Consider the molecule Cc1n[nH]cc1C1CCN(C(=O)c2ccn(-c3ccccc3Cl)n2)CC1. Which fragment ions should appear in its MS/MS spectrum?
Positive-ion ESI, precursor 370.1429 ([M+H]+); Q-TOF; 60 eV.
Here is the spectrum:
+++ (over 30%): [205.0168 [C10H6ClN2O+],142.0529 [C9H6N2+]]
++ (5 to 30%): [170.0480,150.0109,141.0451 [C9H5N2+],115.0415 [C8H5N+],114.0341,110.9997 [C6H4Cl+]]
+ (up to 5%): [169.0502,143.0366,138.0105]
